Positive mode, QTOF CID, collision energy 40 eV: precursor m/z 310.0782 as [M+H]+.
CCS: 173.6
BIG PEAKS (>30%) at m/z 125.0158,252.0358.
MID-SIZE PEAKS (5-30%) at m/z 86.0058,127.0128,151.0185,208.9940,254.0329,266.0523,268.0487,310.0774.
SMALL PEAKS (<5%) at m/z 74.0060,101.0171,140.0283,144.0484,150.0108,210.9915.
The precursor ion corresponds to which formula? C14H17ClN3OS+. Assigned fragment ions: 266.0523 C12H13ClN3S+; 252.0358 C11H11ClN3S+; 208.9940 C9H6ClN2S+; 140.0283 C5H6N3S+; 125.0158 C7H6Cl+. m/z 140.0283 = C5H6N3S+. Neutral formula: C14H16ClN3OS. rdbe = 8. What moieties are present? aniline nitrogen, benzene ring, morpholine, aryl chloride. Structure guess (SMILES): CC1CN(c2nnc(Cc3ccc(Cl)cc3)s2)CCO1.
